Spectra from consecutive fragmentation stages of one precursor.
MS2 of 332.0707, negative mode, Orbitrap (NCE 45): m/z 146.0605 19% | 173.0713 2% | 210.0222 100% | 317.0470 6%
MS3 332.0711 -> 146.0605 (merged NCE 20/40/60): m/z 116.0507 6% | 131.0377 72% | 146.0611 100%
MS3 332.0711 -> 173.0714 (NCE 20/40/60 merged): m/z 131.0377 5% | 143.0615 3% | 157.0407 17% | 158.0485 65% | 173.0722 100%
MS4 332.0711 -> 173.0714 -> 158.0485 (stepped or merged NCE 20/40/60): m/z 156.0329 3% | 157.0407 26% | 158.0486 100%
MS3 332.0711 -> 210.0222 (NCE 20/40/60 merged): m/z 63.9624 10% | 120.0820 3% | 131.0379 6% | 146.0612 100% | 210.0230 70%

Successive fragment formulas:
C15H14N3O4S- -(C6H6N2O3S)-> C9H8NO-
C15H14N3O4S- -(C6H6N2O)-> C9H8NO3S-
adduct: [M-H]-
formula: C15H15N3O4S
smiles: N1(C)C(=O)Cc2cc(S(=O)(=O)Nc3ccc(OC)nc3)ccc21
